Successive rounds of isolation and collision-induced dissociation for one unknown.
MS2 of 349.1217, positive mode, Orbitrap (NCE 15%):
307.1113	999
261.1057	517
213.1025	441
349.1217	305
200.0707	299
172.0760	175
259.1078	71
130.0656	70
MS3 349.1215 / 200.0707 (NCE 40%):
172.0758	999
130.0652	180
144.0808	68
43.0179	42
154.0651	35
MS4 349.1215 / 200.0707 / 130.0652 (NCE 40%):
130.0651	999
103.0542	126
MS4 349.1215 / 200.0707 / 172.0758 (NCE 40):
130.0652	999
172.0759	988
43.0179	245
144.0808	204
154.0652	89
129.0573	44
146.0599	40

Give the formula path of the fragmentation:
C17H21N2O4S+, minus C5H11NO2S gives C12H10NO2+, minus C3H2O2 gives C9H8N+
C17H21N2O4S+, minus C5H11NO2S gives C12H10NO2+, minus CO gives C11H10NO+
{"adduct": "[M+H]+", "formula": "C17H20N2O4S", "class": "Amino acids, peptides, and analogues", "smiles": "CSCCC(NC(=O)Cn1cc(C(C)=O)c2ccccc21)C(=O)O", "name": "EiM08-11071"}
